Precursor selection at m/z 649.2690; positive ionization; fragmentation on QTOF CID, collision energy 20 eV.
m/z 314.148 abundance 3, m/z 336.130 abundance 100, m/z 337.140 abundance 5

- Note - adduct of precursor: [2M+Na]+
- Proposed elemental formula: C15H18F3N3O
- Which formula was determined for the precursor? C30H36F6N6NaO2+
